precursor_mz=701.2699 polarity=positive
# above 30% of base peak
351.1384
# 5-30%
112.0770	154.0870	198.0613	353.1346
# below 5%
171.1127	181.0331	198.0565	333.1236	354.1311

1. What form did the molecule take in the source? [2M+H]+
2. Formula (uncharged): C17H22N2O4S
3. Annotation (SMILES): O=C1CCCCC(CC(=O)NC2CCS(=O)(=O)c3ccccc32)N1
4. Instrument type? Bruker timsTOF Pro 2
5. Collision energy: stepped 20/40/60 eV
6. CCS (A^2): 244.5
